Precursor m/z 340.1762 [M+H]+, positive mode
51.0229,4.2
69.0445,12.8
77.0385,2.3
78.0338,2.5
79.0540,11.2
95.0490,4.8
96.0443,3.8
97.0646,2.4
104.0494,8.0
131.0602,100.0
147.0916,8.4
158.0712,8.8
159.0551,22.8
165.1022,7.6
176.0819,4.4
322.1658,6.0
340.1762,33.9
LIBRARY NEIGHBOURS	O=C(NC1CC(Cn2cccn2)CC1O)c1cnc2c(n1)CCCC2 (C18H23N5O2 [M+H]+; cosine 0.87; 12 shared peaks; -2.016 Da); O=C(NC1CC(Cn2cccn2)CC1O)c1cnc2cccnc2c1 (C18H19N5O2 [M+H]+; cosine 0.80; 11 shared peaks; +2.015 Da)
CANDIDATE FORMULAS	C10H25N7O4S (+0.1 ppm), C18H29NOS2 (-0.4 ppm), C14H26FNO7 (-1.2 ppm), C10H22F5N5O2 (-1.3 ppm), C18H21N5O2 (-1.8 ppm); 17 CHNOPSFCl formulas within 5 ppm
FORMULA	C18H21N5O2
FRAGMENTS	165.1022 C9H13N2O+, 159.0551 C9H7N2O+, 158.0712 C9H8N3+, 147.0916 C9H11N2+, 131.0602 C8H7N2+, 104.0494 C7H6N+, 79.0540 C6H7+, 69.0445 C3H5N2+
SMILES	n1cccn1CC1CC(O)C(NC(=O)Cc2c[nH]c3cccnc23)C1
INSTRUMENT	Orbitrap ID-X, MSn scans merged into one pseudo-MS2
COLLISION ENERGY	stepped or merged NCE 20/30/40/60
